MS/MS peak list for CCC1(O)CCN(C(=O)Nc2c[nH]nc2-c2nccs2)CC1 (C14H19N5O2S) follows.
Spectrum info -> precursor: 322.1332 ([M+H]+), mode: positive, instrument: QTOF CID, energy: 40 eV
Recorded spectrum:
intense: 193.0181 | moderate: 112.1124 / 137.0172 | faint: 70.0654 / 111.0013 / 165.0209 / 195.0141
